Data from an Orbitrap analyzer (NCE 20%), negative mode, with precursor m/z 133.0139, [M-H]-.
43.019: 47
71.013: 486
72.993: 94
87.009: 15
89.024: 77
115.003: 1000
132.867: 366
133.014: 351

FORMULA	C4H6O5
PRECURSOR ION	C4H5O5-
FRAGMENTS	115.003 C4H3O4-; 89.024 C3H5O3-; 72.993 C2HO3-; 71.013 C3H3O2-; 43.019 C2H3O-
NEUTRAL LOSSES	H2O (water) to 115.003; CO2 (carbon dioxide) to 89.024; C2H4O2 (acetic acid) to 72.993
NAME	malic acid
SMILES	OC(=O)C(O)CC(=O)O
